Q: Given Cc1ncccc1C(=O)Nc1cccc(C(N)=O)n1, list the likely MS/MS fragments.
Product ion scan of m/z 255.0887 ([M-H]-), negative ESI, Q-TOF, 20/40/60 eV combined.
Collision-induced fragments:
        Mass    Rel. Int.
-------------------------
     92.0513           16
     93.0453            3
    119.0250            6
    212.0831          100
    255.0888           25
CCS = 159.7
